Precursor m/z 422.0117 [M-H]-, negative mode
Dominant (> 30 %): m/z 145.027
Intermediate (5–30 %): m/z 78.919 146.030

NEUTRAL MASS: 423.0194
FORMULA: C18H13BrF3N3O
RDBE: 12
GROUPS: amide; benzene ring; pyrazole; trifluoromethyl; aryl bromide
SMILES: c1c(Br)cccc1-n1nc(C)cc1NC(=O)c1ccccc1C(F)(F)F
INSTRUMENT: Bruker timsTOF Pro 2
COLLISION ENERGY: 60 eV
CCS: 186.2
